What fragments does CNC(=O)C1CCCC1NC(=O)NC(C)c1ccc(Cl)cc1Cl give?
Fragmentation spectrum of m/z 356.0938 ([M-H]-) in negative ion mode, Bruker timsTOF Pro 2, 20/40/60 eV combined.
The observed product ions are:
m/z = 141.1029, ab = 100; m/z = 166.0986, ab = 17; m/z = 139.0878, ab = 16; m/z = 167.0813, ab = 10; m/z = 356.0945, ab = 9; m/z = 231.0053, ab = 6; m/z = 114.0922, ab = 5
Ion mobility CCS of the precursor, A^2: 184.4
